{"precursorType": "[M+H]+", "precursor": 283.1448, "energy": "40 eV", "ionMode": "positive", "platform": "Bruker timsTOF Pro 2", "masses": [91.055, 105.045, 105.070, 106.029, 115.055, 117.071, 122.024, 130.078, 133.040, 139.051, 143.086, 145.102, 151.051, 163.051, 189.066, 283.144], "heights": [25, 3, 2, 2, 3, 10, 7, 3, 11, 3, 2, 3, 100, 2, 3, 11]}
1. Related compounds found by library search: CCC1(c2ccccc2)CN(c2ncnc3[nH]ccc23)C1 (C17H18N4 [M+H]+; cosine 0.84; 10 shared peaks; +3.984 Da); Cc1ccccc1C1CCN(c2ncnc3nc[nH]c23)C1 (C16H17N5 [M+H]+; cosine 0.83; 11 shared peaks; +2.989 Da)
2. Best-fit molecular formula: C17H18N2O2
3. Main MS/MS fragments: 151.051 C7H7N2O2+, 145.102 C11H13+, 139.051 C6H7N2O2+, 133.040 C7H5N2O+, 122.024 C6H4NO2+, 117.071 C9H9+, 91.055 C7H7+
4. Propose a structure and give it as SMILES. C1CC(Cc2ccccc2)CN1c1ccc(C(=O)O)cn1
